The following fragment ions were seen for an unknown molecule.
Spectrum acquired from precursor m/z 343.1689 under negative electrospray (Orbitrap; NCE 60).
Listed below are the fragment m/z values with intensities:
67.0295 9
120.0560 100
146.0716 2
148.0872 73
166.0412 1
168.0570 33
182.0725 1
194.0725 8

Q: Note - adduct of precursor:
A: [M-H]-
Q: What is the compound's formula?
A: C17H21FN6O
Q: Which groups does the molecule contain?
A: piperazine, pyrimidine, aryl fluoride
Q: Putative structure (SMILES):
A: C1CN(c2cc(C3CCC3)ncn2)CCN1c1nc(C)c(F)c(=O)[nH]1
